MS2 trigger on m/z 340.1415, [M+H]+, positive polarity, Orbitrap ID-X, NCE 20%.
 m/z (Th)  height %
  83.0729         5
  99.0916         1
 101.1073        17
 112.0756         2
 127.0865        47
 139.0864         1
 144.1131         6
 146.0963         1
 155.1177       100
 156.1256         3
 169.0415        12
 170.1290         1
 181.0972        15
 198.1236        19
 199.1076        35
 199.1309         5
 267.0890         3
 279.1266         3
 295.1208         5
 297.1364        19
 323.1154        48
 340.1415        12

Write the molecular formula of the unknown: C16H22ClN3O3. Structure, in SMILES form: Cc1cc(Cl)ccc1OC(C)C(=O)N1CCCN(C(N)=O)CC1.
